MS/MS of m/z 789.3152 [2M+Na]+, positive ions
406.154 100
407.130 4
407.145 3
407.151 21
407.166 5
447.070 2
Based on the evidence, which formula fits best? C24H21N3O2. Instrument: Bruker timsTOF Pro 2. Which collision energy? 20 eV.
